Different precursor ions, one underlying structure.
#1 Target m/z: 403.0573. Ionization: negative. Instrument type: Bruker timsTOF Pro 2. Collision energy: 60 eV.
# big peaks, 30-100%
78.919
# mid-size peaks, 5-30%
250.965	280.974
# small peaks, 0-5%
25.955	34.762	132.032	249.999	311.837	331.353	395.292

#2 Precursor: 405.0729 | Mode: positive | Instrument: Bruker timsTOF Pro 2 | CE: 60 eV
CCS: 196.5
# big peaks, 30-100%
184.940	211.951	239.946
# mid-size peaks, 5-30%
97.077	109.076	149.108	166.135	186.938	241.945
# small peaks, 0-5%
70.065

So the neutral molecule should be 404.0646 from 403.0573 as [M-H]-, 404.0656 from 405.0729 as [M+H]+.
Deduce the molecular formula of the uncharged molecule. C18H18BrFN4O. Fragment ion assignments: from the [M+H]+ precursor, 239.946 C9H4BrFNO+; 211.951 C8H4BrFN+; 109.076 C6H9N2+; 97.077 C5H9N2+; 70.065 C4H8N+. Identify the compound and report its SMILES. Cc1nn(C)cc1C1CCCN1C(=O)c1cc2c(F)cc(Br)cc2[nH]1.
